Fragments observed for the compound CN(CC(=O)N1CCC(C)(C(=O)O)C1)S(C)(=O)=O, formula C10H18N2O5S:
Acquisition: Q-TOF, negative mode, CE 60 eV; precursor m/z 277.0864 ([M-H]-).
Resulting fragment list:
63.964 100 O2S-
76.970 6 CHO2S-
78.987 96 CH3O2S-
87.057 11 C3H7N2O-
92.989 3 CH3NO2S-
108.013 9 C2H6NO2S-
128.071 38 C6H10NO2-
155.118 4 C8H15N2O-
Collision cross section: 161.9
